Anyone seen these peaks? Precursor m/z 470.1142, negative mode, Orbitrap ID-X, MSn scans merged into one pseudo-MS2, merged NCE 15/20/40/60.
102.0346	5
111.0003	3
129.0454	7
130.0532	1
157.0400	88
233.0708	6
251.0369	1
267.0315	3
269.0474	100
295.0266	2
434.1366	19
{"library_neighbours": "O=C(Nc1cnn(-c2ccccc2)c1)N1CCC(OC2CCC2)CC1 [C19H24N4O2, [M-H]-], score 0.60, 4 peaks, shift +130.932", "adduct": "[M+Cl]-", "formula": "C23H22ClN5O2", "fragments": "434.1366 C23H21ClN5O2-, 157.0400 C9H5N2O-, 129.0454 C8H5N2-", "smiles": "Cc1nn(C)c(C)c1CNC(=O)c1[nH]c2ccccc2c1NC(=O)c1ccc(Cl)cc1"}
